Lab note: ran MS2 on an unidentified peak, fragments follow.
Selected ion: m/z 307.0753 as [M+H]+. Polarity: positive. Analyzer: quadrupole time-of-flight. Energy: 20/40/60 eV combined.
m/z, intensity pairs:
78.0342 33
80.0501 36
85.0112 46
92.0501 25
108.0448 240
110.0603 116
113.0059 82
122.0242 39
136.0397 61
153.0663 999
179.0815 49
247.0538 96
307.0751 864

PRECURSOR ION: C14H15N2O4S+
FRAGMENTS: 247.0538 C12H11N2O2S+, 179.0815 C9H11N2O2+, 153.0663 C7H9N2O2+, 136.0397 C7H6NO2+, 122.0242 C6H4NO2+, 110.0603 C6H8NO+, 108.0448 C6H6NO+, 85.0112 C4H5S+
FORMULA: C14H14N2O4S
SMILES: c1cc(=O)n(C)cc1C(=O)NC(CC(=O)O)c1cccs1
NAME: 3-[(1-methyl-6-oxo-1,6-dihydropyridin-3-yl)formamido]-3-(thiophen-2-yl)propanoic acid
